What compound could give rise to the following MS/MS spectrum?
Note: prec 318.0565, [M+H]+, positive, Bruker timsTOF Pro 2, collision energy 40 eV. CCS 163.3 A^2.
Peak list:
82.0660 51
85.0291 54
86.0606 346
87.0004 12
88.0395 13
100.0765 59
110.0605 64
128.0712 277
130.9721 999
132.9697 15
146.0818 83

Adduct [M+H]+ -> M = 318.0565 - 1.0073 = 317.0492 Da
Of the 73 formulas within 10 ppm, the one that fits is C13H16ClNO4S (+1.2 ppm, RDBE 6).
The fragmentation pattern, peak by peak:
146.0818 C6H12NO3+, loss of C7H5ClOS
130.9721 C5H4ClS+, loss of C8H13NO4
128.0712 C6H10NO2+, loss of C7H7ClO2S
110.0605 C6H8NO+, loss of C7H9ClO3S
100.0765 C5H10NO+, loss of C8H7ClO3S; methylene-morpholinium
86.0606 C4H8NO+, loss of C9H9ClO3S
85.0291 C4H5O2+, loss of C9H12ClNO2S
82.0660 C5H8N+, loss of C8H9ClO4S
Assign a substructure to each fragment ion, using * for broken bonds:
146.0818 *N1CCOC(CC(=O)O)C1
130.9721 *Cc1ccc(Cl)s1
100.0765 *CC1CN(*)CCO1
86.0606 *C1CN(*)CCO1
Best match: 2-{4-[3-(5-chlorothiophen-2-yl)propanoyl]morpholin-2-yl}acetic acid (C13H16ClNO4S), SMILES O=C(O)CC1CN(C(=O)CCc2ccc(Cl)s2)CCO1
